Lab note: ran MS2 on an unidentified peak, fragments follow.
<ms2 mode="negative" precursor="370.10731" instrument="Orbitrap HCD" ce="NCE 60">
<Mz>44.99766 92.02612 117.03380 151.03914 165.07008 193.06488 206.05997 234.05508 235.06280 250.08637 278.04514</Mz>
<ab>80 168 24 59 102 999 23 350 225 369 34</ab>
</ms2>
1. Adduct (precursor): [M-H]-
2. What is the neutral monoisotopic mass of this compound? 371.1158
3. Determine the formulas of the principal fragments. 250.08637 C16H12NO2-; 235.06280 C15H9NO2-; 234.05508 C15H8NO2-; 193.06488 C14H9O-; 92.02612 C6H4O-
4. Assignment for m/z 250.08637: C16H12NO2-
5. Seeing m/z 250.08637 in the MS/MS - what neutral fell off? C7H4O2
6. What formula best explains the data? C23H17NO4
7. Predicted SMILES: c1cccc2c(=O)c(-c3ccccc3)c(NC(=O)c3cccc(OC)c3)oc12
